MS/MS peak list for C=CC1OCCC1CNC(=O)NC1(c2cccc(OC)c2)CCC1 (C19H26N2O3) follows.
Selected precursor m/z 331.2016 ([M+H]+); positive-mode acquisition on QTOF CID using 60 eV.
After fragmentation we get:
146.073 54
145.065 13
133.065 100
131.050 51
129.070 19
128.062 25
121.065 80
118.042 71
115.055 11
107.050 12
105.070 20
103.055 42
91.055 73
90.047 32
79.055 14
77.039 34
Ion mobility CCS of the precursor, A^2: 178.2
